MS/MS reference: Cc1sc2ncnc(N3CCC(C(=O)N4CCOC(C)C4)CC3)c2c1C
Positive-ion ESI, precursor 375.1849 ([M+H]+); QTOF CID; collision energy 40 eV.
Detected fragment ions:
LARGE (above 30% of base peak): m/z 192.0596 [C9H10N3S+]	274.1015 [C14H16N3OS+]	246.1066 [C13H16N3S+]
MEDIUM (5-30%): m/z 375.1869 [C19H27N4O2S+]	196.1341 [C11H18NO2+]	244.0915 [C13H14N3S+]	256.0911 [C14H14N3S+]	218.0756 [C11H12N3S+]	180.0602 [C8H10N3S+]
SMALL (below 5%): m/z 102.0919 [C5H12NO+]	163.0330 [C8H7N2S+]
CCS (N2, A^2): 190.5
